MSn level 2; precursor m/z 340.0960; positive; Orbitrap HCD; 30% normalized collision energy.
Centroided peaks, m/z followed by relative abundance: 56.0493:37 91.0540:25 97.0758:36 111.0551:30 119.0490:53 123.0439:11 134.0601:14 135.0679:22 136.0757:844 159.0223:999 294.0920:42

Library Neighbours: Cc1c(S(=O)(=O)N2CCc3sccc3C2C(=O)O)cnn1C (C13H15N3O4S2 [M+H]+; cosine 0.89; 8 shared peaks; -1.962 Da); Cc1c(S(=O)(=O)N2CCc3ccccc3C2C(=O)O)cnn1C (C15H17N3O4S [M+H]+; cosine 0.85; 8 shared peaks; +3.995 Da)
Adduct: [M+H]+
Formula: C14H17N3O5S
Smiles: Cc1c(S(=O)(=O)NC(Cc2ccc(O)cc2)C(=O)O)cnn1C
